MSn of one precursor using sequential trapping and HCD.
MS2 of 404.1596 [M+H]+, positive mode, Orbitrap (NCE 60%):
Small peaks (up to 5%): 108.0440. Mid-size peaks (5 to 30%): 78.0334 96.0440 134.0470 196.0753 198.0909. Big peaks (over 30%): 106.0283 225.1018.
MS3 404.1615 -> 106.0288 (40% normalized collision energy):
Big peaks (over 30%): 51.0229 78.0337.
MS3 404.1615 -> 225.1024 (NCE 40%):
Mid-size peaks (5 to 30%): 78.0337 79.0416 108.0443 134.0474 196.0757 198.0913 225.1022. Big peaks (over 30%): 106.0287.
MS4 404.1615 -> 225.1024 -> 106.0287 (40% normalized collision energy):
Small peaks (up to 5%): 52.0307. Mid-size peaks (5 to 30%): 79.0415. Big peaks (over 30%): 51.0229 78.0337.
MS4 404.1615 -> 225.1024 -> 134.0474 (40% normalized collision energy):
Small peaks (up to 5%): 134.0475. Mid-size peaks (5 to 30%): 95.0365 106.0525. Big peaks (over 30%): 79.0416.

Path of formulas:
C23H22N3O4+ -(C17H18N2O3)-> C6H4NO+
C23H22N3O4+ -(C9H9NO3)-> C14H13N2O+ -(C8H9N)-> C6H4NO+
C23H22N3O4+ -(C9H9NO3)-> C14H13N2O+ -(C7H7)-> C7H6N2O+
Question: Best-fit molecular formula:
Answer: C23H21N3O4
Question: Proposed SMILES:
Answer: O1CCOc2ccc(NC(=O)C(Cc3ccccc3)NC(=O)c3cccnc3)cc21
